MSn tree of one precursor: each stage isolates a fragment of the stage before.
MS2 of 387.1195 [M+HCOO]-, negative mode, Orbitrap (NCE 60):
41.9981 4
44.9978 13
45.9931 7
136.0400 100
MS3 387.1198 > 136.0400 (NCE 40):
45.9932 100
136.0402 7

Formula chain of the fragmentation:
C19H19N2O7- -(C12H13NO5)-> C7H6NO2-
Composition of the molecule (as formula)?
C18H18N2O5
Assign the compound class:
Carboxylic acids and derivatives / Amino acids, peptides, and analogues
Structure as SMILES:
CCOC(=O)C(Cc1ccc([N+](=O)[O-])cc1)NC(=O)c1ccccc1
